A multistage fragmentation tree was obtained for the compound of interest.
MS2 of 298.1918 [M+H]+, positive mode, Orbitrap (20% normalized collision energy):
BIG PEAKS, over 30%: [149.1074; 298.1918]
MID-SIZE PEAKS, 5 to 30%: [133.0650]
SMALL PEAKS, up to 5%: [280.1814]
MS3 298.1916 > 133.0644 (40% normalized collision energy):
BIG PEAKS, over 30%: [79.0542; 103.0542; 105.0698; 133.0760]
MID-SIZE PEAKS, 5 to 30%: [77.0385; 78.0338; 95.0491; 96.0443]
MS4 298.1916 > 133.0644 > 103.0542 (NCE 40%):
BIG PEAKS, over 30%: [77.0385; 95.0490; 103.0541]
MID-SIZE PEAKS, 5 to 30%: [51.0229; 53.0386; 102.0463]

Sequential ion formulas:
C18H24N3O+ -(C9H15N3)-> C9H9O+ -(CH2O)-> C8H7+
Molecular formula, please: C18H23N3O. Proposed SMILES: Cc1ccc(C)c(C(=O)NCC2CCCn3cc(C)nc32)c1.
